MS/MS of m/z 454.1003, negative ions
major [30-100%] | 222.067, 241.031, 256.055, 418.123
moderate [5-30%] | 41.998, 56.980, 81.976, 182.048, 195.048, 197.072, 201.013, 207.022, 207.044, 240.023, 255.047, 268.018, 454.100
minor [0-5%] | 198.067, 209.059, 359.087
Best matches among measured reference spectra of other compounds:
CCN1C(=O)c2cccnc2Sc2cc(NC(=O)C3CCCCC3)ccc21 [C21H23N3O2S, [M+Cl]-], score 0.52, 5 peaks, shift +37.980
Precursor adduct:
[M+Cl]-
What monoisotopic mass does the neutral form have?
419.1304
Elemental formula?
C23H21N3O3S
Write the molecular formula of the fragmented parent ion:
C23H21ClN3O3S-
Any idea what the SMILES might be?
COc1cccc(CCC(=O)Nc2ccc3c(c2)Sc2ncccc2C(=O)N3C)c1
Instrument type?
Orbitrap ID-X, MSn scans merged into one pseudo-MS2
Collision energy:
merged NCE 15/20/40/60
